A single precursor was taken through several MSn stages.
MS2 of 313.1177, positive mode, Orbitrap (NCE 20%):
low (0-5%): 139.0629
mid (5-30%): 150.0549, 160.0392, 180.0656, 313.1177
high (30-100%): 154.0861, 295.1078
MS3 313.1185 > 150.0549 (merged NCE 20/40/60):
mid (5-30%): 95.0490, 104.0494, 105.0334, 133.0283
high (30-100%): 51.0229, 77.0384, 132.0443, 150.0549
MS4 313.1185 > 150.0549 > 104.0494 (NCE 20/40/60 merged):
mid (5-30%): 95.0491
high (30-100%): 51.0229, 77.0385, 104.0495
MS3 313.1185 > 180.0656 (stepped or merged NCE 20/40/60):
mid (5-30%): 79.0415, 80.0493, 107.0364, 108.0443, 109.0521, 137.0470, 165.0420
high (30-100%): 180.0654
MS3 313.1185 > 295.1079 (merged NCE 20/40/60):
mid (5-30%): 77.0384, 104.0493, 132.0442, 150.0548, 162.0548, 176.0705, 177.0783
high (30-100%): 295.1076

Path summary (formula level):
C17H17N2O4+ -(C9H9NO2)-> C8H8NO2+ -(CH2O2)-> C7H6N+
C17H17N2O4+ -(C8H7NO)-> C9H10NO3+
C17H17N2O4+ -(H2O)-> C17H15N2O3+
ADDUCT: [M+H]+
FORMULA: C17H16N2O4
SMILES: COc1ccc(OC)c(NC(=O)Cc2noc3ccccc23)c1
